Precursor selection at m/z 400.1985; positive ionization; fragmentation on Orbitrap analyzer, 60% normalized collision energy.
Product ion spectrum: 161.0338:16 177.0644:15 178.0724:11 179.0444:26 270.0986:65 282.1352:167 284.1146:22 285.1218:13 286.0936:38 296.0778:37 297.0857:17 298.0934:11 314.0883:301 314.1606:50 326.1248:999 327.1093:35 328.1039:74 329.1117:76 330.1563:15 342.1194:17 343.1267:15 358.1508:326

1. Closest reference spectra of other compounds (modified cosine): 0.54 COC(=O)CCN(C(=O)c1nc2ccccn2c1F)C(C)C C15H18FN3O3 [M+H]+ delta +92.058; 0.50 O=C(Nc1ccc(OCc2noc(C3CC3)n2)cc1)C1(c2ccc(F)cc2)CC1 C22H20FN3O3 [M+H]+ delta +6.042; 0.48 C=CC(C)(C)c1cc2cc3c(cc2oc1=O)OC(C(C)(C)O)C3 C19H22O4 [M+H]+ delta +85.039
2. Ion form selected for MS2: [M+H]+
3. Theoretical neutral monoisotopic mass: 399.1907
4. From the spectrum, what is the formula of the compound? C20H25N5O4
5. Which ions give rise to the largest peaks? 358.1508 C17H20N5O4+, 326.1248 C16H16N5O3+, 314.0883 C14H12N5O4+
6. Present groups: carboxylic acid, lactam, methoxy, aniline nitrogen, benzene ring, pyrimidine
7. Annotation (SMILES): CCC1C(=O)N(C)c2cnc(Nc3ccc(C(=O)O)cc3OC)nc2N1C(C)C
